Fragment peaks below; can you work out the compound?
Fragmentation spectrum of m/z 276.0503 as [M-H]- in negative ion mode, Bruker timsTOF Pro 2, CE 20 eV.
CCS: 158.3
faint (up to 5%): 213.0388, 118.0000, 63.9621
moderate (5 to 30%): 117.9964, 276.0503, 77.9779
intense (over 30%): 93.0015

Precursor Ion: C11H12F2NO3S-
Formula: C11H13F2NO3S
Groups: amide, sulfone, benzene ring, aryl fluoride
Smiles: CC(NC(=O)CS(C)(=O)=O)c1ccc(F)cc1F
